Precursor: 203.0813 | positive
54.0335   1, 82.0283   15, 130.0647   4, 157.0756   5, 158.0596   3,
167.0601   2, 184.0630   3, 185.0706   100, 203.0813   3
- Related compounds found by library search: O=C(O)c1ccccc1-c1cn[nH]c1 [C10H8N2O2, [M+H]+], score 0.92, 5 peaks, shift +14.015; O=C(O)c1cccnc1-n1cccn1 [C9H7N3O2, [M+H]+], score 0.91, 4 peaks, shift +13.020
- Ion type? [M+H]+
- Top-ranked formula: C11H10N2O2
- Write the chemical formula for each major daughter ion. 185.0706 C11H9N2O+, 158.0596 C10H8NO+, 157.0756 C10H9N2+
- Which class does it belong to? Benzodiazines
- Identify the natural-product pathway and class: Alkaloids / Anthranilic acid alkaloids / Quinazoline alkaloids
- Any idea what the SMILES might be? c1cccc2nc3n(c(=O)c12)CCC3O
- Record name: Vasicinone
- Which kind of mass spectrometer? Orbitrap ID-X
- Energy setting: NCE 45
